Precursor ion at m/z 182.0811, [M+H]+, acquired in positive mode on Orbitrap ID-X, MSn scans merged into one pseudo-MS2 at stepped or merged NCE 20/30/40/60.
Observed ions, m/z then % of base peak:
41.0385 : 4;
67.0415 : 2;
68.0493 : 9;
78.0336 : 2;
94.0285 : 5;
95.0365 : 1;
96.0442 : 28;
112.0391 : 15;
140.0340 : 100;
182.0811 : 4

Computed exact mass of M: 181.0739. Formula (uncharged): C9H11NO3. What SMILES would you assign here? CC(C)Oc1cncc(C(=O)O)c1. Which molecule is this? 5-Isopropoxynicotinic acid.
